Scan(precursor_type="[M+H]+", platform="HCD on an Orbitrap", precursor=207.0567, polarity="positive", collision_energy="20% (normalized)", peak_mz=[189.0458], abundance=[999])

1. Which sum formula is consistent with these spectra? C10H7FN2O2
2. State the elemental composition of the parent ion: C10H8FN2O2+
3. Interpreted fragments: 189.0458 C10H6FN2O+
4. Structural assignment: O=C(O)c1c(F)cccc1-n1cccn1
